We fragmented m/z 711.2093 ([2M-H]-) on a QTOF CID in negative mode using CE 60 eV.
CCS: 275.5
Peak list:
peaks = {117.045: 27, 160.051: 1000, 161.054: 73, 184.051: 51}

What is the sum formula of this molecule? C18H14F2N4O2
Fragment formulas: 160.051 C8H6N3O-
Output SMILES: C1C(Nc2nc3ccccc3c(=O)[nH]2)CC(=O)N1c1c(F)cccc1F
